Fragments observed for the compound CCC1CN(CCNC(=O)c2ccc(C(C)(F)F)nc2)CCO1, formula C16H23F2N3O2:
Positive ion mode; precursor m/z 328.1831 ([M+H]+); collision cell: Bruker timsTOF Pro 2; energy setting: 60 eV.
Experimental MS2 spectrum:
mz,intensity
142.0466,100
170.0420,57
122.0404,16
78.0342,11
213.0846,8
115.0359,7
95.0292,6
